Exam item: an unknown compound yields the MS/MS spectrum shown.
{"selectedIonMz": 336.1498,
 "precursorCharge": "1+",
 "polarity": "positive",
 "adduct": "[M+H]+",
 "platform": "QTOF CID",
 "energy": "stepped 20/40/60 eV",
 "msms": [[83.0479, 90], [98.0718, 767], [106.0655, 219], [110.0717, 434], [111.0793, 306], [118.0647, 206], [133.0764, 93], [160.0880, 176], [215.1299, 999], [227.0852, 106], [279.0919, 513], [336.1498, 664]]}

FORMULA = C15H21N5O2S
SMILES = CCc1nc(CNc2cccc(S(=O)(=O)NC3CC3)c2C)n[nH]1
NAME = N-cyclopropyl-3-{[(5-ethyl-1H-1,2,4-triazol-3-yl)methyl]amino}-2-methylbenzene-1-sulfonamide
